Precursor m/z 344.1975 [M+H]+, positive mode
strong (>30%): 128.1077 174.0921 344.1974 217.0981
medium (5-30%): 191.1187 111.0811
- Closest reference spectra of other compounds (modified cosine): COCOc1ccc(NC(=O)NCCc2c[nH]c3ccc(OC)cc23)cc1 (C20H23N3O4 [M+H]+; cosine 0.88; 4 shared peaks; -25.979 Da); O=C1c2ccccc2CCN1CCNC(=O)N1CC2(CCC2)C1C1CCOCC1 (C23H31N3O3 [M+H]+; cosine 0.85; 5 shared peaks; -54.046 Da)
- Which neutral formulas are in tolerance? C19H25N3O3 (+1.8 ppm), C9H26FN9O2S (-3.5 ppm), C14H31F2N3S2 (-7.4 ppm); 40 CHNOPSFCl formulas within 10 ppm
- Predicted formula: C19H25N3O3
- Substructures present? methoxy; urea; benzene ring; indole
- What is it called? 1-[2-(4-methoxy-1H-indol-3-yl)ethyl]-3-{2-oxabicyclo[4.2.0]octan-7-yl}urea
- Putative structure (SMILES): COc1cccc2[nH]cc(CCNC(=O)NC3CC4OCCCC34)c12
- MS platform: Bruker timsTOF Pro 2
- Which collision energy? 20 eV
- CCS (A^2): 173.9
